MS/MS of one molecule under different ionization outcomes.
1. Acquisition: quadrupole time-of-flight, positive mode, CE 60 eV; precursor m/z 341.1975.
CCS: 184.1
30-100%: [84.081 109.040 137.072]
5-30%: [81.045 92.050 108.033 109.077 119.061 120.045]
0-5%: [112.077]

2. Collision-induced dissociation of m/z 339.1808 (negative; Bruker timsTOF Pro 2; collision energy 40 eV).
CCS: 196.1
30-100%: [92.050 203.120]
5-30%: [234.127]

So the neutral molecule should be 340.1902 from 341.1975 as [M+H]+, 340.1881 from 339.1808 as [M-H]-.
Suggest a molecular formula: C19H24N4O2. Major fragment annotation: from the [M+H]+ precursor, 137.072 C7H9N2O+; 119.061 C7H7N2+; 109.040 C5H5N2O+; 108.033 C5H4N2O+; 84.081 C5H10N+. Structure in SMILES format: CCCc1[nH]ncc1C(=O)N1CCCC(C(=O)Nc2ccccc2)C1.
